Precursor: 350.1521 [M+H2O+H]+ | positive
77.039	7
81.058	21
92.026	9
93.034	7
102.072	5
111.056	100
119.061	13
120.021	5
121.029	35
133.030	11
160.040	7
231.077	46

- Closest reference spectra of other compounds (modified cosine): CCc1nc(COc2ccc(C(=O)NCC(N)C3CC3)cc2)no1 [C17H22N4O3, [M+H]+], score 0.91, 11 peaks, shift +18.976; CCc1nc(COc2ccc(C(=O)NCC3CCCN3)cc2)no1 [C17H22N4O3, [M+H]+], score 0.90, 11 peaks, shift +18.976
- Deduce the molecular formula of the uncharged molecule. C17H21N3O2S
- Interpreted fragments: 133.030 C8H5O2+; 119.061 C7H7N2+; 111.056 C5H7N2O+; 81.058 C5H7N+; 77.039 C6H5+
- Motif-indicating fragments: 77.039 = phenyl
- Sum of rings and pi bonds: 9
- Structure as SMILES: Cc1csc(C(NC(=O)NC(C)c2cccc(O)c2)C2CC2)n1
- What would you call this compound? 3-[cyclopropyl(4-methyl-1,3-thiazol-2-yl)methyl]-1-[(1S)-1-(3-hydroxyphenyl)ethyl]urea
- MS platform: Bruker timsTOF Pro 2
- Which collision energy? 60 eV
- Collision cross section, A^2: 189.0
